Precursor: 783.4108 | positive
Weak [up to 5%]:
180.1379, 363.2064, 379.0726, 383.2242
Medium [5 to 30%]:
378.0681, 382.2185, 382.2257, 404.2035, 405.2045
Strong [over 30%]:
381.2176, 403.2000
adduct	[2M+Na]+
neutral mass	380.2100
formula	C23H28N2O3
fragments	403.2000 C23H28N2NaO3+, 180.1379 C11H18NO+
groups	amide; alcohol; benzene ring
smiles	Cc1ccc(CC(CO)CNC(=O)CNC(=O)c2ccc3c(c2)CCC3)cc1
name	2-[(2,3-dihydro-1H-inden-5-yl)formamido]-N-{3-hydroxy-2-[(4-methylphenyl)methyl]propyl}acetamide
instrument	Bruker timsTOF Pro 2
collision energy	20 eV
ccs	284.5
